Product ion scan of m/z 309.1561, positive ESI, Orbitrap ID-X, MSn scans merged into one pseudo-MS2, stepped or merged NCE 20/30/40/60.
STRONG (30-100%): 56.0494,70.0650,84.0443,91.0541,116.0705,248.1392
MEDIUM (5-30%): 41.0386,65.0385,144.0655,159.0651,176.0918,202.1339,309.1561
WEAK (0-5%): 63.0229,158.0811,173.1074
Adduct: [M+H]+
Neutral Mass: 308.1485
Precursor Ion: C14H21N4O4+
Formula: C14H20N4O4
Rdbe: 7
Groups: carboxylic acid, carbamate, guanidine, benzene ring
Smiles: NC(N)=NCCCC(NC(=O)OCc1ccccc1)C(=O)O
